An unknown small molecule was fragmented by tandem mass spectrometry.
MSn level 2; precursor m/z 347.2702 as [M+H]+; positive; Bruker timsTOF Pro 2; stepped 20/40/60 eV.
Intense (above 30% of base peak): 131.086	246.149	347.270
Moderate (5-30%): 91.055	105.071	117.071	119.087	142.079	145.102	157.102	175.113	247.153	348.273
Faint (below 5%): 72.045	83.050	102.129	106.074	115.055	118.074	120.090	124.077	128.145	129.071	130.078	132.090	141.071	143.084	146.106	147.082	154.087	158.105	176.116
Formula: C21H34N2O2
Rdbe: 6
Groups: amide, tertiary amine, benzene ring
Smiles: Cc1ccccc1C1(C(=O)NCCN(C(C)C)C(C)C)CCOCC1
